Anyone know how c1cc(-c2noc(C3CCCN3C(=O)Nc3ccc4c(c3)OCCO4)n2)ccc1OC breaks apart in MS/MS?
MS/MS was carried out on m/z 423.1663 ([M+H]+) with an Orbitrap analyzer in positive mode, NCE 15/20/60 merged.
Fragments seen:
```
    (70.065, 100) = C4H8N+
    (147.055, 13) = C8H7N2O+
    (175.050, 13) = C9H7N2O2+
    (244.108, 7) = C13H14N3O2+
    (246.124, 43) = C13H16N3O2+
    (247.108, 17) = C13H15N2O3+
    (275.103, 5)
    (423.167, 8) = C22H23N4O5+
```
